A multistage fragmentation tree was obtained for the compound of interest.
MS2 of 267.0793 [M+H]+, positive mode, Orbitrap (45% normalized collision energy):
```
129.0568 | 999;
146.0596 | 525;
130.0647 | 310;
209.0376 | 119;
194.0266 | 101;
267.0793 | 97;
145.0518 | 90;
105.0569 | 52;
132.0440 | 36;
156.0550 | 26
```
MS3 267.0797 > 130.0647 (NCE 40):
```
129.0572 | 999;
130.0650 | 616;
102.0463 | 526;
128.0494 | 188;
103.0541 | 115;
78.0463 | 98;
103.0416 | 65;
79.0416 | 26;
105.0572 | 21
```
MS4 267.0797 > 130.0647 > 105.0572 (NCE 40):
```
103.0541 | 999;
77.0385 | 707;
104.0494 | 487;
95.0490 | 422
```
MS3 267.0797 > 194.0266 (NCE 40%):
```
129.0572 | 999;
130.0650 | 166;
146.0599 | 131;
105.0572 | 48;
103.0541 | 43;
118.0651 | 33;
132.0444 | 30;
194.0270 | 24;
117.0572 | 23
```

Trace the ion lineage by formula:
C12H15N2O3S+ -(C3H7NO3S)-> C9H8N+ -(C2H)-> C7H7N+
C12H15N2O3S+ -(C3H7NO)-> C9H8NO2S+
Formula: C12H14N2O3S
Smiles: COCCNS(=O)(=O)c1cccc2cnccc12
